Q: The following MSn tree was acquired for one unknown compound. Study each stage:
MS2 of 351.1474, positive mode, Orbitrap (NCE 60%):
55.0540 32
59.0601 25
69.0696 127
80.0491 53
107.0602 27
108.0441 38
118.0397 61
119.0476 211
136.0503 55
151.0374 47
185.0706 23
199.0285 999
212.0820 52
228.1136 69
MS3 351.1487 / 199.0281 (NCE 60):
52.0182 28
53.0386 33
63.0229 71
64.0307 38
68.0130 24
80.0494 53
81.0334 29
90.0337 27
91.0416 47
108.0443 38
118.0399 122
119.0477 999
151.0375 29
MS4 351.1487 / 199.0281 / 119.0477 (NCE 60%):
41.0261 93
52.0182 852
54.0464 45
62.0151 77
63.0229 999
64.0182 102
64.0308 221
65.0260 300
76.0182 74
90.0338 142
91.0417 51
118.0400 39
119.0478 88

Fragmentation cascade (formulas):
C16H23N4O3S+, minus C10H16O gives C6H7N4O2S+, minus H2NO2S gives C6H5N3+
ADDUCT	[M+H]+
FORMULA	C16H22N4O3S
SMILES	CC1(C)CCCCC1CC(=O)NS(=O)(=O)c1ccc2n[nH]nc2c1
